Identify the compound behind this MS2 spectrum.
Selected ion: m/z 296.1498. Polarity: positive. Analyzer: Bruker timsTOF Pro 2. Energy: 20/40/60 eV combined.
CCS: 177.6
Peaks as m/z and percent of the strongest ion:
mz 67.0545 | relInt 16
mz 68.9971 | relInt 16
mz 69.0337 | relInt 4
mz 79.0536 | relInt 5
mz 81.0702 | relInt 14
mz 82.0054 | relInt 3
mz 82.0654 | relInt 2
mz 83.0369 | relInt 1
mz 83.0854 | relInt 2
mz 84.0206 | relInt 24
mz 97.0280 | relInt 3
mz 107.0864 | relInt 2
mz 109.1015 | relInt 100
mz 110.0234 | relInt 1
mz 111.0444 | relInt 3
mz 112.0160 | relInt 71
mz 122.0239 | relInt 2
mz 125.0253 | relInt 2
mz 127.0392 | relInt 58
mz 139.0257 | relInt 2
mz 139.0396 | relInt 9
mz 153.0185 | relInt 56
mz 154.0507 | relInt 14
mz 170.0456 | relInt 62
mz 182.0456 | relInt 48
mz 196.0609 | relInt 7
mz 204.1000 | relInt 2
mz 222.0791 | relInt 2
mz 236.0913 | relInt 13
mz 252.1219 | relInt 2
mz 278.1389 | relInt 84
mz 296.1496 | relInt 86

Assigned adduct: [M+H]+. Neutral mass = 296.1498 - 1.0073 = 295.1425 Da.
Exam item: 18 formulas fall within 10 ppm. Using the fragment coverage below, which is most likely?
C8H21N7O3S -0.5 ppm, 95%
C15H21NO5 +1.9 ppm, 99%
C13H23F2NO2S +2.6 ppm, 97%
C9H22N5O4P +5.4 ppm, 67%
C8H18FN7O4 +7.1 ppm, 69%
Candidate C15H21NO5 preferred (+1.9 ppm, RDBE 6); candidates such as C13H23F2NO2S achieve the same coverage only with more heteroatom kinds.
The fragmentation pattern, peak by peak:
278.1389 C15H20NO4+, loss of water (H2O)
170.0456 C7H8NO4+, loss of C8H14O
153.0185 C7H5O4+, loss of C8H17NO
127.0392 C6H7O3+, loss of C9H15NO2
109.1015 C8H13+, loss of C7H9NO5
Hence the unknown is COc1coc(C(=O)NCC2CC(C)OC(C)C2)cc1=O, corresponding to C15H21NO5.
Without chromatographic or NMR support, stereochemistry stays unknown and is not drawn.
